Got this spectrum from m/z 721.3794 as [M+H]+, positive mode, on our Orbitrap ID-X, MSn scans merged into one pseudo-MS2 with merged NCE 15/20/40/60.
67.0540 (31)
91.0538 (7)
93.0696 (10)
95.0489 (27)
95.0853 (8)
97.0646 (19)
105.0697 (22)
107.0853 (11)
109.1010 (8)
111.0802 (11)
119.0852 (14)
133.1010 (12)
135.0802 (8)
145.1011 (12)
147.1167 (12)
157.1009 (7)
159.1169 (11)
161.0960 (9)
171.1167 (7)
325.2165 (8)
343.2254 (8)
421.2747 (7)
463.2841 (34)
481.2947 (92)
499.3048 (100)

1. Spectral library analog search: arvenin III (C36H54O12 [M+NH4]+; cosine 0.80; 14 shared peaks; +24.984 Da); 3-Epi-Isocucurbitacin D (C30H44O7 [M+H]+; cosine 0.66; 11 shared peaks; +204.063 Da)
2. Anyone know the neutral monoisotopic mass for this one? 720.3721
3. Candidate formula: C38H56O13
4. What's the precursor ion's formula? C38H57O13+
5. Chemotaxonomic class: Lipids and lipid-like molecules > Steroids and steroid derivatives > Steroidal glycosides
6. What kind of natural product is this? Terpenoids > Triterpenoids > Cucurbitane triterpenoids
7. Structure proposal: CC(=O)OC(C)(C)C=CC(=O)C(C)(O)C1C(O)CC2(C)C3CC=C4C(CC(OC5OC(CO)C(O)C(O)C5O)C(=O)C4(C)C)C3(C)C(=O)CC12C
8. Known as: Arvenin I
